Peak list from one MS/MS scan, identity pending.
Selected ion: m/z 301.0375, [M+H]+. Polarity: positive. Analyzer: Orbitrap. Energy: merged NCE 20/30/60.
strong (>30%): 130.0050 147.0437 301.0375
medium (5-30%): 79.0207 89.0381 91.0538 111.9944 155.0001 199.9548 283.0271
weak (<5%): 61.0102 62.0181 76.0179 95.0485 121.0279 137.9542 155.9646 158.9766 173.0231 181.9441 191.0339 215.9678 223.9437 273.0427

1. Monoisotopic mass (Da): 300.0302
2. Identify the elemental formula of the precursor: C15H10ClN2O3+
3. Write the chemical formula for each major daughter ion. 283.0271 C15H8ClN2O2+, 155.0001 C6H4ClN2O+, 147.0437 C9H7O2+
4. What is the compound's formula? C15H9ClN2O3
5. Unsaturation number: 12
6. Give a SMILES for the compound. O=C(Nc1ccc(Cl)cn1)c1cc(=O)c2ccccc2o1
